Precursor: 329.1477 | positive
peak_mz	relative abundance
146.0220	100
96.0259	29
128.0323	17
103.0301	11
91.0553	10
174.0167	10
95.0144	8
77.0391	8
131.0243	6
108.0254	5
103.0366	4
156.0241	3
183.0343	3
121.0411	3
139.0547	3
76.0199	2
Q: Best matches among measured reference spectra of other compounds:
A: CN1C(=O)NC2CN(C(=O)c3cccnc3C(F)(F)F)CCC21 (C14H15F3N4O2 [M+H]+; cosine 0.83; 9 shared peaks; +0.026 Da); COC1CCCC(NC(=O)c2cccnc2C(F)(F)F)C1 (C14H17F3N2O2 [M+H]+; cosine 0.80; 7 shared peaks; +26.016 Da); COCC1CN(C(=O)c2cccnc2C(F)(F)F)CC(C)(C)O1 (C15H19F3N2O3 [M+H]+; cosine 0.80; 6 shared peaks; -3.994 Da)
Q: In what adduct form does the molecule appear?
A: [M+H]+
Q: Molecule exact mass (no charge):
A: 328.1399
Q: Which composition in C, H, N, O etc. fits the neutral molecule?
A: C16H19F3N2O2
Q: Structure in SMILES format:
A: CCOC1CC2(CCN(C(=O)c3cccnc3C(F)(F)F)C2)C1
Q: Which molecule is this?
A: 2-ethoxy-6-[2-(trifluoromethyl)pyridine-3-carbonyl]-6-azaspiro[3.4]octane
Q: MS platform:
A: Bruker timsTOF Pro 2
Q: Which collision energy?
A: 60 eV
Q: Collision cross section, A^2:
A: 171.7
